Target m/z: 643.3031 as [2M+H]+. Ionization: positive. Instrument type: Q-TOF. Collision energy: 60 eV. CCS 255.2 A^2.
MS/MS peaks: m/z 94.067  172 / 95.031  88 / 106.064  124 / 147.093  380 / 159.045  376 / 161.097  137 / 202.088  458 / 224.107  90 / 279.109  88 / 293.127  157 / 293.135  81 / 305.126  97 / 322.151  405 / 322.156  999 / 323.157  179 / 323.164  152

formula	C19H19N3O2
fragments	202.088 C12H12NO2+; 159.045 C10H7O2+; 147.093 C9H11N2+; 94.067 C6H8N+
smiles	Cc1ccc2oc(C(=O)N3CCNCC3c3cccnc3)cc2c1
